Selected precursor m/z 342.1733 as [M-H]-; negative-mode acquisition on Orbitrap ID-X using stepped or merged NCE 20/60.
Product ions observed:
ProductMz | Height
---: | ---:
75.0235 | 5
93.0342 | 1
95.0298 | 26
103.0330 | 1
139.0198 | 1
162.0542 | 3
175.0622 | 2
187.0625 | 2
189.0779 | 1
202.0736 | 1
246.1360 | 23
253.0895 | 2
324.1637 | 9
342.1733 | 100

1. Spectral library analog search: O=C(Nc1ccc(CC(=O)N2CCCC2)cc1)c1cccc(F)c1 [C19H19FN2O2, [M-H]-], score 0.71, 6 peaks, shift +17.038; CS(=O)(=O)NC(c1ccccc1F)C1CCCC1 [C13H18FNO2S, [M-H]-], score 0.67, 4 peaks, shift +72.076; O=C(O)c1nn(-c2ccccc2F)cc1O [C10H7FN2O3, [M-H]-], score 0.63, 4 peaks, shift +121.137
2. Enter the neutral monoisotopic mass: 343.1808
3. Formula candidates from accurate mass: C14H27F2NO6 (-0.2 ppm), C11H30N5O3PS (-0.4 ppm), C18H22FN5O (-0.8 ppm), C10H24ClF2N9 (-1.6 ppm), C14H31Cl2N3O2 (+3.6 ppm); 18 CHNOPSFCl formulas within 5 ppm
4. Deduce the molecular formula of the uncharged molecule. C18H22FN5O
5. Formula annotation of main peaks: 324.1637 C18H19FN5-, 246.1360 C12H16N5O-, 95.0298 C6H4F-, 75.0235 C6H3-
6. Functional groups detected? amide, tertiary amine, benzene ring, piperazine, pyrimidine, aryl fluoride
7. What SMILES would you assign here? c1ccc(F)cc1C(=O)Nc1c(C)nc(N2CCN(C)CC2)nc1C
